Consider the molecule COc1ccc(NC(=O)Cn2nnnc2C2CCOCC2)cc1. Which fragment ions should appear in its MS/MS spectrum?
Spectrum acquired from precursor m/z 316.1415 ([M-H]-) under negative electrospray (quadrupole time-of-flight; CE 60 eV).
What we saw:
strong (>30%): 125.072 153.078
medium (5-30%): 78.035 [C5H4N-] 79.030 107.037 [C4H3N4-] 108.047 [C6H6NO-] 110.060 118.030 [C7H4NO-] 134.028 [C7H4NO2-]
weak (<5%): 67.033 90.036 [C6H4N-] 106.030 [C6H4NO-] 108.050 134.035
CCS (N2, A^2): 184.6
